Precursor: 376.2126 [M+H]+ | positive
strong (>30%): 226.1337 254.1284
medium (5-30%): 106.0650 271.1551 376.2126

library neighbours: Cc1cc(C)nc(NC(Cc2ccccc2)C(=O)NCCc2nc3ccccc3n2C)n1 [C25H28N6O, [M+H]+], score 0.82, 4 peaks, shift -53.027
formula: C22H25N5O
fragments: 271.1551 C15H19N4O+; 254.1284 C15H16N3O+; 226.1337 C14H16N3+; 106.0650 C7H8N+
class: Carboxylic acids and derivatives / Amino acids, peptides, and analogues
smiles: Cc1cc(C)nc(NC(Cc2ccccc2)C(=O)NCCc2ccncc2)n1
instrument: Orbitrap ID-X
collision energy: 20% (normalized)
